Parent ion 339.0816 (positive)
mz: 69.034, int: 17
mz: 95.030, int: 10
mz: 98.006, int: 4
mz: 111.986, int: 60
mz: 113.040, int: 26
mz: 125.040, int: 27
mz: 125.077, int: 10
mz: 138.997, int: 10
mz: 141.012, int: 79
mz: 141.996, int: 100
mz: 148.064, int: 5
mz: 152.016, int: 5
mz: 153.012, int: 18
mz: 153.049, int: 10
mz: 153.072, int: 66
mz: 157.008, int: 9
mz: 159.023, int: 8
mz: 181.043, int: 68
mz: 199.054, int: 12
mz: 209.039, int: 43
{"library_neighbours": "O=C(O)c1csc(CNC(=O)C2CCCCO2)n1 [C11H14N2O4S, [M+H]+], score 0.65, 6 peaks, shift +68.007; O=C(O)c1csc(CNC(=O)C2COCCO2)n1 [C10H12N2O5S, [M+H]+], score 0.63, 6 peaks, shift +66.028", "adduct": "[M+H]+", "candidate_formulas": "C10H18F4N2O2S2 (-0.8 ppm), C7H15Cl2F3N8 (-1.7 ppm), C15H15FN2O4S (+2.0 ppm), C10H21F2O6PS (-6.3 ppm), C19H7FN6 (+8.0 ppm); 109 CHNOPSFCl formulas within 10 ppm", "formula": "C15H15FN2O4S", "smiles": "CC(C)(Oc1ccc(F)cc1)C(=O)NCc1nc(C(=O)O)cs1", "instrument": "Bruker timsTOF Pro 2", "collision_energy": "40 eV", "ccs": "179.6"}
